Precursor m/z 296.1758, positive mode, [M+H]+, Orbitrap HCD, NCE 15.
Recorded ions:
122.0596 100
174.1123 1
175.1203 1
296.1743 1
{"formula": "C18H21N3O", "smiles": "CCc1[nH]ccc1C(=O)N1CCN(C2CC2)c2ccccc21"}
